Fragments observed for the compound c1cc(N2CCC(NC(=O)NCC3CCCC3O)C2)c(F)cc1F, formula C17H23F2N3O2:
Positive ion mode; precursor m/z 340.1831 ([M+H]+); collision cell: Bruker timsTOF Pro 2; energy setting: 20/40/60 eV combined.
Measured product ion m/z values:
(79.054 5) (C6H7+);(81.070 11) (C6H9+);(98.096 5) (C6H12N+);(113.020 5) (C6H3F2+);(116.107 15) (C6H14NO+);(140.031 54) (C7H4F2N+);(142.047 7) (C7H6F2N+);(180.062 8) (C10H8F2N+);(182.078 100) (C10H10F2N+);(199.105 74) (C10H13F2N2+);(225.084 29) (C11H11F2N2O+);(340.183 33) (C17H24F2N3O2+)
Collision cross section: 181.2
